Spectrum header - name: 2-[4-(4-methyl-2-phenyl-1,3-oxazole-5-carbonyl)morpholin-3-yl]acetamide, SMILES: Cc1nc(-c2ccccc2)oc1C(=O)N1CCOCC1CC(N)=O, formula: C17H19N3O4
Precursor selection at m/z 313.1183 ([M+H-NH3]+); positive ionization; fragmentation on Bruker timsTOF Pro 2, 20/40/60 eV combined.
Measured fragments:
n	m/z	Relative
1	130.066	100
2	186.056	57
3	271.108	41
4	158.061	30
5	104.050	25
6	313.120	5
7	77.038	3
8	229.097	3
9	81.071	3
CCS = 170.7
